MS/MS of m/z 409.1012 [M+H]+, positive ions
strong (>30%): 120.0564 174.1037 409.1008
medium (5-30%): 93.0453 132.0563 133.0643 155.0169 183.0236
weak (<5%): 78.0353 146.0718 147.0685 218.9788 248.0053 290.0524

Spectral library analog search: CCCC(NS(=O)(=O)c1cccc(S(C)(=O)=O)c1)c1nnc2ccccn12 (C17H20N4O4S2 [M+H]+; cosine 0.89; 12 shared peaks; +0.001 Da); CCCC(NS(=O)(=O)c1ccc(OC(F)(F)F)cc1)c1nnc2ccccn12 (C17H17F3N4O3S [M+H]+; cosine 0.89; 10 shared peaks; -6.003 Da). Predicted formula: C17H20N4O4S2. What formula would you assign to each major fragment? 174.1037 C10H12N3+; 132.0563 C7H6N3+; 120.0564 C6H6N3+. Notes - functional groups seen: sulfone; sulfonamide; benzene ring; pyridine. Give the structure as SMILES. CCCC(NS(=O)(=O)c1ccc(S(C)(=O)=O)cc1)c1nnc2ccccn12. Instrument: Bruker timsTOF Pro 2. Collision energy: stepped 20/40/60 eV. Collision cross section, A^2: 182.9.
